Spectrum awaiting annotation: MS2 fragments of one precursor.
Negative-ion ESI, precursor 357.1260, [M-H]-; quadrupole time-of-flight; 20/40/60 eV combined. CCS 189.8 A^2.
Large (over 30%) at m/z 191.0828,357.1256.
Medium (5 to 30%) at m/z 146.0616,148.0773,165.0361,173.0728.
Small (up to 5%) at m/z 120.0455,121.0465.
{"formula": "C19H19FN2O4", "smiles": "O=C(O)CC(NC(=O)c1cc2c([nH]c1=O)CCCC2)c1ccc(F)cc1"}
